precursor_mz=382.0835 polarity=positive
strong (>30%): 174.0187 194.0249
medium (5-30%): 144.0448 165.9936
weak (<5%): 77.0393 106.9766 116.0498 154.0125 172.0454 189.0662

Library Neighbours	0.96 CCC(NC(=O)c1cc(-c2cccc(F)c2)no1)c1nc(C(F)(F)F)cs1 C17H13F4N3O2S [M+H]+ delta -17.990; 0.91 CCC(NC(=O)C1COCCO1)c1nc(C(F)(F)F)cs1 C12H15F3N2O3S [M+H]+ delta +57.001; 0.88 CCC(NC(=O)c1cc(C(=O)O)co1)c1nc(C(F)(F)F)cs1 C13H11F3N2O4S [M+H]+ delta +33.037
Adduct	[M+H]+
Formula	C17H14F3N3O2S
Fragments	194.0249 C7H7F3NS+, 174.0187 C7H6F2NS+, 165.9936 C5H3F3NS+, 144.0448 C9H6NO+
Rdbe	11
Smiles	CCC(NC(=O)c1cc(-c2ccccc2)no1)c1nc(C(F)(F)F)cs1
Instrument	Bruker timsTOF Pro 2
Collision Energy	40 eV
Ccs	189.1
